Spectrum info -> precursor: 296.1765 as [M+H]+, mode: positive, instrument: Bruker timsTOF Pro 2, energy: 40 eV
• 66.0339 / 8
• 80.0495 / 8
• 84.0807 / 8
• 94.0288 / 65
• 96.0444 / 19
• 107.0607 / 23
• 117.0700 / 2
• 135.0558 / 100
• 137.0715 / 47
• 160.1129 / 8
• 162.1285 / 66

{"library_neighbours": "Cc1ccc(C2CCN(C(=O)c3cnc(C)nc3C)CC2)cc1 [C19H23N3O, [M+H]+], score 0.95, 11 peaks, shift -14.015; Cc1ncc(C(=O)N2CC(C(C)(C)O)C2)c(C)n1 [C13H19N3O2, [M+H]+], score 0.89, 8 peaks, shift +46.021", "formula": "C18H21N3O", "diagnostic_ions": "84.0807 = tetrahydropyridinium (piperidine type)", "smiles": "Cc1ncc(C(=O)N2CCC(c3ccccc3)CC2)c(C)n1"}
